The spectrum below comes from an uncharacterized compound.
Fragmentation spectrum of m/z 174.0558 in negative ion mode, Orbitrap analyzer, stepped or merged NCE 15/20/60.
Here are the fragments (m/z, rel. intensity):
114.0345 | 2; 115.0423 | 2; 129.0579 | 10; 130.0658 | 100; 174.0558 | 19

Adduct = [M-H]-
Neutral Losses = CO2 (carbon dioxide) to 130.0658
Formula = C10H9NO2
Smiles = Cc1ccc2cc(C(=O)O)[nH]c2c1
